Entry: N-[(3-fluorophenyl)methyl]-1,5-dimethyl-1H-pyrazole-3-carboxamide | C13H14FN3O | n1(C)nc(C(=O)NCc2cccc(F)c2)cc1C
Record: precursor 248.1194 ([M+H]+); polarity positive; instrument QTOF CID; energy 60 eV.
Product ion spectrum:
small peaks, 0-5% | 80.0377,89.0393
big peaks, 30-100% | 83.0300,109.0459 [C7H6F+],123.0563 [C6H7N2O+]
Ion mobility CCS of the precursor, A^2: 157.8
